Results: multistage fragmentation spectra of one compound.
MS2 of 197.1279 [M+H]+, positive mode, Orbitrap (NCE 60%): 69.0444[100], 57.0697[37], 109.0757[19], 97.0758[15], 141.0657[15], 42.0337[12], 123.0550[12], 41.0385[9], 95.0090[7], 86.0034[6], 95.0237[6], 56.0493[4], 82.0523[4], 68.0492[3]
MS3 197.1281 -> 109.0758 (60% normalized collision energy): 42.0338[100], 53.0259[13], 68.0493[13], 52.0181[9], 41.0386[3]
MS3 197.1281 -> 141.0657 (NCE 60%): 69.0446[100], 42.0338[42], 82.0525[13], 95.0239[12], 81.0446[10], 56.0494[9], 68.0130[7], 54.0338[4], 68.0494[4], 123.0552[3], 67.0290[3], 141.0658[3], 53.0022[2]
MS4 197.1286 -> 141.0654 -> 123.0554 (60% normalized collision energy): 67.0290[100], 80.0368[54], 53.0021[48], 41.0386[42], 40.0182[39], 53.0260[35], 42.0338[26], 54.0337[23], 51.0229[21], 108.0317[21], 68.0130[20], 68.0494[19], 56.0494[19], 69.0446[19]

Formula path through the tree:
C10H17N2O2+ -(C4H8O2)-> C6H9N2+
C10H17N2O2+ -(C4H8)-> C6H9N2O2+ -(H2O)-> C6H7N2O+
{"formula": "C10H16N2O2", "smiles": "CCc1c(C(=O)O)cnn1C(C)(C)C"}
